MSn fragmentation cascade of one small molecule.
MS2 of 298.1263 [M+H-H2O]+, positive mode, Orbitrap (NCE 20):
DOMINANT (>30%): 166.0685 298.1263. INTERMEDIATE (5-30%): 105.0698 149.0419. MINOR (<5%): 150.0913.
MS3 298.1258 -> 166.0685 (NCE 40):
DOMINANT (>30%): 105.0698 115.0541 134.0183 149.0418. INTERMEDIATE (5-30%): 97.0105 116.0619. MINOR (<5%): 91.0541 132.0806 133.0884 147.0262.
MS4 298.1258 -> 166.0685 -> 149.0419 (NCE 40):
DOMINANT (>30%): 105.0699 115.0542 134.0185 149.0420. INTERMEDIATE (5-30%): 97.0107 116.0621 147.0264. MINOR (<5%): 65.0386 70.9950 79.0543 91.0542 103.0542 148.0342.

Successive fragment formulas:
C18H20NOS+ -(C9H8O)-> C9H12NS+ -(H3N)-> C9H9S+
Question: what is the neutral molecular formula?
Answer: C18H21NO2S
Question: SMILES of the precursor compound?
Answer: Cc1cccc(CC(=O)NCC2(O)CCCc3sccc32)c1
